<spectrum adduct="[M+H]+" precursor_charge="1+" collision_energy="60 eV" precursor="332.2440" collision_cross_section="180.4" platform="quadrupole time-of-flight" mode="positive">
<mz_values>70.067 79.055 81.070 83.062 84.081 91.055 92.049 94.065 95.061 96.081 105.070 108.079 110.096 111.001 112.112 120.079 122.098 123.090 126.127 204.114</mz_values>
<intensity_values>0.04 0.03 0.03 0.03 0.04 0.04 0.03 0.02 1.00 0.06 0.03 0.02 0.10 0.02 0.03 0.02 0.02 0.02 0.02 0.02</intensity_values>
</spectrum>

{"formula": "C18H29N5O", "smiles": "C1CCC1(N)CC(=O)N(Cc1nccn1C)C1CC12CCNCC2"}
